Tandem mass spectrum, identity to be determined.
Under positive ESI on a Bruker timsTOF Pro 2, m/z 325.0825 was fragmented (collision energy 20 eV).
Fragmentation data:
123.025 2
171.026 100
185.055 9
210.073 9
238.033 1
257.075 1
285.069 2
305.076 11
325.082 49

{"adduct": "[M+H]+", "neutral_mass": "324.0744", "precursor_ion": "C15H15F2N2O2S+", "fragments": "305.076 C15H14FN2O2S+; 210.073 C11H10F2NO+; 171.026 C8H5F2O2+", "neutral_losses": "FH (hydrogen fluoride) to 305.076", "formula": "C15H14F2N2O2S", "rdbe": "9", "groups": "amide; benzene ring; thiazole", "name": "N-cyclopropyl-2-(difluoromethoxy)-N-(4-methyl-1,3-thiazol-2-yl)benzamide", "smiles": "Cc1csc(N(C(=O)c2ccccc2OC(F)F)C2CC2)n1"}
